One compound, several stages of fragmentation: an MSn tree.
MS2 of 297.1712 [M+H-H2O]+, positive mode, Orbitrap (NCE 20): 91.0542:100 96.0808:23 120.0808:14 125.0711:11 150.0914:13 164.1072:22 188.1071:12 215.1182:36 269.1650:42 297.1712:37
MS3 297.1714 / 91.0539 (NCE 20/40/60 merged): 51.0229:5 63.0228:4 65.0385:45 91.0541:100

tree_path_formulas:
C17H21N4O+, minus C10H14N4O gives C7H7+
{"formula": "C17H22N4O2", "smiles": "n1(CC2CC(=O)N(Cc3ccccc3)C2)cc(C(C)(C)O)nn1"}
